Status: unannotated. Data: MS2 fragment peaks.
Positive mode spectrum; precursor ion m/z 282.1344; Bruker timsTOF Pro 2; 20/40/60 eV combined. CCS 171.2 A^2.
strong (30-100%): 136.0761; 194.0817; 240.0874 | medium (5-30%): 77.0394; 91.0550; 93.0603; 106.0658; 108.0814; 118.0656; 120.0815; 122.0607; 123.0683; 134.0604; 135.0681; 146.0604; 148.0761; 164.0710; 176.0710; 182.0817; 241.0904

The [M+H]+ assignment implies a neutral mass of 282.1344 - 1.0073 = 281.1271 Da.
Filtering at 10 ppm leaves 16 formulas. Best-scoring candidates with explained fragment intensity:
C14H19NO5 +2.8 ppm, 92%
C12H21F2NO2S +3.6 ppm, 49%
C12H16FN5O2 -6.0 ppm, 48%
C13H20N3O2P -7.8 ppm, 51%
C14H20ClN3O -8.4 ppm, 45%
Taking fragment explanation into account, C14H19NO5 ranks highest (+2.8 ppm; RDBE 6).
MS2 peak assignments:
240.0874 C11H14NO5+, loss of propene (C3H6)
194.0817 C10H12NO3+, loss of C4H8O2
182.0817 C9H12NO3+, loss of C5H8O2
176.0710 C10H10NO2+, loss of C4H10O3
136.0761 C8H10NO+, loss of C6H10O4
118.0656 C8H8N+, loss of C6H12O5
91.0550 C7H7+, loss of C7H13NO5
Fragment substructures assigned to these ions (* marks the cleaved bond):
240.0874 *OCC(=O)Nc1ccc(OCC(=O)O)cc1C
194.0817 *COc1ccc(NC(=O)CO*)c(C)c1
182.0817 *Nc1ccc(OCC(=O)O)cc1C
176.0710 *COc1ccc(NC(=O)C*)c(C)c1
This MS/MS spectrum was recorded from Cc1cc(OCC(=O)O)ccc1NC(=O)COC(C)C, which has the formula C14H19NO5.
